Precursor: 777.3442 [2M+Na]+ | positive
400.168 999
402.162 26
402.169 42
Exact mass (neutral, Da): 377.1773. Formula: C19H27N3O3S. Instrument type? Bruker timsTOF Pro 2. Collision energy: 20/40/60 eV combined. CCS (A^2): 274.6.
